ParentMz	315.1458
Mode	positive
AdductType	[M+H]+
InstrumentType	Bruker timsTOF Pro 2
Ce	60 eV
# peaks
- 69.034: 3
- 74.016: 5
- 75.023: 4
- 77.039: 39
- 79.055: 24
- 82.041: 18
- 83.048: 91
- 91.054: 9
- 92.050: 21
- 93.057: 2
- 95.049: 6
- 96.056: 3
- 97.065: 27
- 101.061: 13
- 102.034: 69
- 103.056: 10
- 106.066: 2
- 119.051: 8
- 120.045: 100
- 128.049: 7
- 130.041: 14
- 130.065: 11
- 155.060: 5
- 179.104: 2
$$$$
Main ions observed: 120.045 C7H6NO+; 102.034 C7H4N+; 97.065 C6H9O+; 92.050 C6H6N+; 83.048 C5H7O+; 82.041 C3H4N3+; 79.055 C6H7+; 77.039 C6H5+. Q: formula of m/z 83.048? C5H7O+. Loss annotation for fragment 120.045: C9H13N3O2. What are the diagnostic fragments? 77.039 = phenyl. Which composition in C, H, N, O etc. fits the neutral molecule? C16H18N4O3. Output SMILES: N#Cc1ccccc1OCc1cn(CC2(O)CCCOC2)nn1. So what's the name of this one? 2-({1-[(3-hydroxyoxan-3-yl)methyl]-1H-1,2,3-triazol-4-yl}methoxy)benzonitrile.
